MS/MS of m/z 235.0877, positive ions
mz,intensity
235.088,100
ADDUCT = [M+H]+
CANDIDATE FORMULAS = C12H11FN2O2 (-0.1 ppm), C13H15O2P (-2.3 ppm), C9H15ClF4 (+2.5 ppm), C7H12ClFN6 (+3.5 ppm); 7 CHNOPSFCl formulas within 5 ppm
FORMULA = C12H11FN2O2
INSTRUMENT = Orbitrap ID-X
COLLISION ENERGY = 20% (normalized)
